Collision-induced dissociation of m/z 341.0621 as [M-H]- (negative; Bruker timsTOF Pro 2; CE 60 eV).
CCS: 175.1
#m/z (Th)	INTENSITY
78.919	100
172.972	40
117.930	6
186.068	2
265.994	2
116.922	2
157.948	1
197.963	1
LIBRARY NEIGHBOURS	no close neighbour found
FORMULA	C13H19BrN4O2
FRAGMENTS	172.972 C5H6BrN2-; 78.919 Br-
SMILES	CCc1n[nH]c(C(=O)N2CC3OCCN(C)C3C2)c1Br
